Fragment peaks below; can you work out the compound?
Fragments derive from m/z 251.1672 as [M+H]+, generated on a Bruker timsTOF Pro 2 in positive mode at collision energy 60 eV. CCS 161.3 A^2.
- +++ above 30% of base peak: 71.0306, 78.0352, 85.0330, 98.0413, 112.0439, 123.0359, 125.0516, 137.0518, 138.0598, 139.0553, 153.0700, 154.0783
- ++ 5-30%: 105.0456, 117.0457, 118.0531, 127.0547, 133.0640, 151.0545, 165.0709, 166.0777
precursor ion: C13H20FN4+
fragments: 154.0783 C7H9FN3+, 125.0516 C6H6FN2+, 112.0439 C5H5FN2+
formula: C13H19FN4
rdbe: 6
groups: secondary amine; pyrimidine; aryl fluoride
smiles: CCc1ncnc(N2CC(NC3CCC3)C2)c1F
